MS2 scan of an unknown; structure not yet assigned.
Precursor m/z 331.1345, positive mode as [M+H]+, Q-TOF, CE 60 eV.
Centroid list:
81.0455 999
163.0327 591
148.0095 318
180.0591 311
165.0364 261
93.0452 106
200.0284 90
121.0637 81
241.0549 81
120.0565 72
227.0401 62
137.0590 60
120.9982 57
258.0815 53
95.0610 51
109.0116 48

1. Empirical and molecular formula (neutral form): C15H18N6OS
2. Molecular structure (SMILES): CCc1cc2c(NCc3cnc(COC)nc3N)ncnc2s1
3. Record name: 5-[({6-ethylthieno[2,3-d]pyrimidin-4-yl}amino)methyl]-2-(methoxymethyl)pyrimidin-4-amine
